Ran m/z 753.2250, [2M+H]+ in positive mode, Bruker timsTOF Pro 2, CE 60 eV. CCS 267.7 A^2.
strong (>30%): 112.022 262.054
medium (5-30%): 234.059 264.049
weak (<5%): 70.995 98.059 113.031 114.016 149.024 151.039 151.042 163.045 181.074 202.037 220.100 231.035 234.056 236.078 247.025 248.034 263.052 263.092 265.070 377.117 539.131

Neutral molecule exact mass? 376.1093. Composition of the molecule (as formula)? C18H20N2O5S. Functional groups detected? carboxylic acid, amide, methoxy, benzene ring, pyrrolidine, thiazole. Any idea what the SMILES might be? COc1cc(C(=O)N2CCCC2C(=O)O)ccc1OCc1csc(C)n1.
